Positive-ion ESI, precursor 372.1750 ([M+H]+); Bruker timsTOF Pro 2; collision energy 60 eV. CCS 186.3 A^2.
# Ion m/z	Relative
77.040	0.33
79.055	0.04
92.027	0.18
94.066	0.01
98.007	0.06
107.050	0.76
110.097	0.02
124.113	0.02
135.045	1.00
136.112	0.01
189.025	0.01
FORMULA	C20H25N3O2S
SMILES	COc1cccc(C(=O)N2CCC3(CC2)CC3N(C)Cc2nccs2)c1
